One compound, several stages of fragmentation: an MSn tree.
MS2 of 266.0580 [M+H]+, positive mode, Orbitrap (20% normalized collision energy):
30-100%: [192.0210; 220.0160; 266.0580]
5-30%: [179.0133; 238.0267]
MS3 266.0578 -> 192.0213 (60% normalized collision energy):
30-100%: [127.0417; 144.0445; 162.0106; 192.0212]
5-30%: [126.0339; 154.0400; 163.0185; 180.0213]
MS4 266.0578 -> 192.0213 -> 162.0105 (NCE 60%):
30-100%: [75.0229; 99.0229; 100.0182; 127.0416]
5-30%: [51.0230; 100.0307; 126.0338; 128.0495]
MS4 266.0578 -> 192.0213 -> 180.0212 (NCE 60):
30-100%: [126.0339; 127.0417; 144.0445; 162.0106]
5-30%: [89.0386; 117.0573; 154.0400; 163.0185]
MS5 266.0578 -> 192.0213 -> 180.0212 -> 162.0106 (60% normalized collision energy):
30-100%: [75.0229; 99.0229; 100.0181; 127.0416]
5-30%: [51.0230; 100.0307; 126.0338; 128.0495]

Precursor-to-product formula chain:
C13H13ClNO3+ -(C3H6O2)-> C10H7ClNO+ -(CH2O)-> C9H5ClN+
C13H13ClNO3+ -(C3H6O2)-> C10H7ClNO+ -(C)-> C9H7ClNO+ -(H2O)-> C9H5ClN+
1. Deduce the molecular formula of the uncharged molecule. C13H12ClNO3
2. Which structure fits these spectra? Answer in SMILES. CCOC(=O)COc1ccc(Cl)c2cccnc12
